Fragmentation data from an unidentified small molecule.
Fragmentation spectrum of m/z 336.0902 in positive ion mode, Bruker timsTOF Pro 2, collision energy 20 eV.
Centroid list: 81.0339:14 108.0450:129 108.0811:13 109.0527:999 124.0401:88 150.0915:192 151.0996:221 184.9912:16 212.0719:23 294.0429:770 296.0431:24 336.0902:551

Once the [M+H]+ adduct is accounted for, M = 336.0902 - 1.0073 = 335.0829 Da.
Mass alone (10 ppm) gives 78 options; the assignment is C16H17NO5S, error +0.5 ppm, RDBE 9.
What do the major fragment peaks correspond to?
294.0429 C13H12NO5S+, loss of propene (C3H6)
151.0996 C9H13NO+, loss of C7H5O4S
150.0915 C9H12NO+, loss of C7H6O4S
109.0527 C6H7NO+, loss of C10H11O4S
108.0450 C6H6NO+, loss of C10H12O4S
Candidate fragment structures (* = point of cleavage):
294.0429 *Oc1cccc(NS(=O)(=O)c2ccc(C(=O)O)cc2)c1
151.0996 *Nc1cccc(OCCC)c1
150.0915 *Nc1cccc(OCCC)c1
109.0527 *Nc1cccc(O*)c1
Candidate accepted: CCCOc1cccc(NS(=O)(=O)c2ccc(C(=O)O)cc2)c1, C16H17NO5S.
